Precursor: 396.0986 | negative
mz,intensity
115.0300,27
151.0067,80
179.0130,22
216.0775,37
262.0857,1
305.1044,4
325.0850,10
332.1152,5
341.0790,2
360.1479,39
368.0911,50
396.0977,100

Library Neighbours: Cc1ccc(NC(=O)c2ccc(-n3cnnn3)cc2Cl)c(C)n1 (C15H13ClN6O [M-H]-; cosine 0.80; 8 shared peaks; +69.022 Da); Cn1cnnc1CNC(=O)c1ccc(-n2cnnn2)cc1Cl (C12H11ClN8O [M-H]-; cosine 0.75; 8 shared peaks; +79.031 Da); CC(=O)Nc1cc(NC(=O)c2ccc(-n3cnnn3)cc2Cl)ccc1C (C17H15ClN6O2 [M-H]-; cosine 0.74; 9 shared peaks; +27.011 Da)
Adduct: [M-H]-
Formula: C18H16ClN7O2
Fragments: 368.0911 C18H15ClN5O2-; 216.0775 C11H10N3O2-; 179.0130 C7H4ClN4-
Neutral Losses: N2 (nitrogen) to 368.0911
Smiles: Cc1c(NC(=O)c2ccc(-n3cnnn3)cc2Cl)cccc1N1CCNC1=O
Name: 2-chloro-N-[2-methyl-3-(2-oxoimidazolidin-1-yl)phenyl]-4-(1H-1,2,3,4-tetrazol-1-yl)benzamide
Instrument: Bruker timsTOF Pro 2
Collision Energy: 20 eV
Ccs: 214.8
